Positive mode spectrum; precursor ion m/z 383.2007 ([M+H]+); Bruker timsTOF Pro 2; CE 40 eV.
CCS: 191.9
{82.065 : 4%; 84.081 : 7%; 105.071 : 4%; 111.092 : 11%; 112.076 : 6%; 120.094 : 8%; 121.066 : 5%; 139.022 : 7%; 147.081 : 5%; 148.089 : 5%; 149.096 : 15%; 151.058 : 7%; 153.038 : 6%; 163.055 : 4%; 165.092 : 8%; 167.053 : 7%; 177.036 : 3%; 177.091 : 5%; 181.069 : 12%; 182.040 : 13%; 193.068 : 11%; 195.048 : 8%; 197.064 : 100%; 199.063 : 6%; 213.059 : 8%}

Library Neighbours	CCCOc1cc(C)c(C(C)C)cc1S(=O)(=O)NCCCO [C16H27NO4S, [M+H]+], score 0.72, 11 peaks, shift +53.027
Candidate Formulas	C18H28FN4O2P (+0.1 ppm), C27H26O2 (+0.4 ppm), C19H28ClFN4O (-0.4 ppm), C19H30N2O4S (+2.1 ppm), C18H32ClFO5 (+3.1 ppm); 67 CHNOPSFCl formulas within 10 ppm
Formula	C19H30N2O4S
Groups	amide, sulfonamide, benzene ring, piperidine
Smiles	CCCOc1cc(C)c(C(C)C)cc1S(=O)(=O)N1CCC(C(N)=O)CC1
Name	1-[4-methyl-5-(propan-2-yl)-2-propoxybenzenesulfonyl]piperidine-4-carboxamide
